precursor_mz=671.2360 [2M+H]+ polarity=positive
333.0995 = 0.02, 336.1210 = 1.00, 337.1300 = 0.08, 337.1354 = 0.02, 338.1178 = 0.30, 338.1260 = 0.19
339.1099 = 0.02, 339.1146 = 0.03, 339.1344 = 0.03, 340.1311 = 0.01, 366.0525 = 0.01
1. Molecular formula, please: C15H18ClN5O2
2. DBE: 9
3. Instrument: Bruker timsTOF Pro 2
4. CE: 20 eV
